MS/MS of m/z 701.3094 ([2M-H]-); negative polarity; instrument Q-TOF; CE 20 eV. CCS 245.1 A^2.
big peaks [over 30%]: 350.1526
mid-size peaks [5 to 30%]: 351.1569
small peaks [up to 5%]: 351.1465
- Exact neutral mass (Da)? 351.1583
- Elemental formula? C20H21N3O3
